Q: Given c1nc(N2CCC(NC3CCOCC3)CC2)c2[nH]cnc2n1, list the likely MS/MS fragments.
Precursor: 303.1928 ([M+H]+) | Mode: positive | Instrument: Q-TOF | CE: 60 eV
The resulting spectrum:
[92.0251, 7] | [94.0402, 8] | [119.0362, 65] C5H3N4+ | [121.0515, 21] C5H5N4+ | [136.0618, 5] C5H6N5+ | [148.0625, 100] C6H6N5+ | [160.0624, 8] C7H6N5+ | [174.0781, 41] C8H8N5+ | [202.1082, 4] C10H12N5+
